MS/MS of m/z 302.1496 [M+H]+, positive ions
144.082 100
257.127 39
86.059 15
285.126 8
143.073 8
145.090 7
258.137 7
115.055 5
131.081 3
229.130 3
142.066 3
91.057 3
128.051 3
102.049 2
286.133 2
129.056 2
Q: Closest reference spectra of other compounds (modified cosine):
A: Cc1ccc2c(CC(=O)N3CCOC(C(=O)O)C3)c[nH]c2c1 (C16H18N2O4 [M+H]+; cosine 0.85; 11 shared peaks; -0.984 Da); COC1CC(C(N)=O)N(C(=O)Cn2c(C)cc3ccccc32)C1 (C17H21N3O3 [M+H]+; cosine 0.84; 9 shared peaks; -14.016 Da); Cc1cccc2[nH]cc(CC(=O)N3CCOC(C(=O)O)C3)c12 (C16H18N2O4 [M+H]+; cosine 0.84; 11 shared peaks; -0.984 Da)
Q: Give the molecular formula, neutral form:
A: C16H19N3O3
Q: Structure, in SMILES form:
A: Cc1ccc2c(CC(=O)NC3(C(N)=O)CCOC3)c[nH]c2c1
Q: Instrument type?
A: Bruker timsTOF Pro 2
Q: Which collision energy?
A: stepped 20/40/60 eV
Q: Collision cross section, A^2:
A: 168.2
